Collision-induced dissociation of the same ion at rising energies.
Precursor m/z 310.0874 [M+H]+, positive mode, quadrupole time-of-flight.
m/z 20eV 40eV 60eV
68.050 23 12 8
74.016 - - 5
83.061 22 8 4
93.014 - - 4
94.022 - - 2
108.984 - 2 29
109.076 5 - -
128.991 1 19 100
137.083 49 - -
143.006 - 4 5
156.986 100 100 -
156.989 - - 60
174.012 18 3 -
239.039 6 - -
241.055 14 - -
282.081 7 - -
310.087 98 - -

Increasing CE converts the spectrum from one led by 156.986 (C7H3ClFO+) to one led by 128.991 (C6H3ClF+).
Formula: C13H13ClFN5O
Smiles: O=C(NC1CNCC1n1ccnn1)c1ccc(F)cc1Cl
Name: 2-chloro-4-fluoro-N-[(3R,4S)-4-(1H-1,2,3-triazol-1-yl)pyrrolidin-3-yl]benzamide
